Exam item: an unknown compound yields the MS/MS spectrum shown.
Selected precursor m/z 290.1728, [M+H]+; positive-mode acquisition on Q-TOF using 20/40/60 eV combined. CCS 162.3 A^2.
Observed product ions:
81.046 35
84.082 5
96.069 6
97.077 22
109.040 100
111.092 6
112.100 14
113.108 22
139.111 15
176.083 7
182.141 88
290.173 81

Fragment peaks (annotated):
182.141 C8H16N5+, 109.040 C5H5N2O+, 81.046 C4H5N2+
Propose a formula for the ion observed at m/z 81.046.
C4H5N2+
Interpret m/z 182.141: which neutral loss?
C5H4N2O
What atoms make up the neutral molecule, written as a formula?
C13H19N7O
What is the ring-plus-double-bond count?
8
Which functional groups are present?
amide; tertiary amine; pyrrolidine; imidazole
Structure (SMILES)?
CN(C)C1CN(C(=O)Cc2ncc[nH]2)CC1n1ccnn1
